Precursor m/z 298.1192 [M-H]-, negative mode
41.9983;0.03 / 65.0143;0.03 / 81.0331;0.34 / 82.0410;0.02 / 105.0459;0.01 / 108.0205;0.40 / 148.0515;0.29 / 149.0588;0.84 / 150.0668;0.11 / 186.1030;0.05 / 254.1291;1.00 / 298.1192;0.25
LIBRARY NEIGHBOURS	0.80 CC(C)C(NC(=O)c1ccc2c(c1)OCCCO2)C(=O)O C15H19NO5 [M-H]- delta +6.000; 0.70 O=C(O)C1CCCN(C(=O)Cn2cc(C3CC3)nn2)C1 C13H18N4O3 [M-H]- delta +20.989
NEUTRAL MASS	299.1270
CANDIDATE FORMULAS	C8H21N5O5S (+0.5 ppm), C12H21F3NO2P (+0.9 ppm), C14H19F2N3S (-1.0 ppm), C16H17N3O3 (-1.7 ppm), C9H17N9OS (-4.0 ppm); 16 CHNOPSFCl formulas within 5 ppm
FORMULA	C16H17N3O3
NEUTRAL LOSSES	CO2 (carbon dioxide) to 254.1291
GROUPS	carboxylic acid; amide; benzene ring; pyrazole
SMILES	CC(c1ccccc1)n1ccc(NC(=O)C2(C(=O)O)CC2)n1
INSTRUMENT	Orbitrap ID-X
COLLISION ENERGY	NCE 20/30/60 merged
